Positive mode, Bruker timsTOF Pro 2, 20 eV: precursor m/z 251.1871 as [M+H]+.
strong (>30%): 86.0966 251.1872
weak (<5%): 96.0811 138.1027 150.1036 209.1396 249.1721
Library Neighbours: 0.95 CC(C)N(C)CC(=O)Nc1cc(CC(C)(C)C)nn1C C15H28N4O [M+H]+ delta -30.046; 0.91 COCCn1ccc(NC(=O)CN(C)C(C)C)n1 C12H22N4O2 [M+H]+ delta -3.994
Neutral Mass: 250.1794
Candidate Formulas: C13H22N4O (+1.8 ppm), C11H27N2O2P (-4.8 ppm), C12H27ClN2O (-5.5 ppm), C12H26O5 (+7.2 ppm); 5 CHNOPSFCl formulas within 10 ppm
Formula: C13H22N4O
Fragments: 209.1396 C10H17N4O+, 138.1027 C7H12N3+, 86.0966 C5H12N+
Smiles: CC(C)N(C)CC(=O)Nc1c2c(nn1C)CCC2
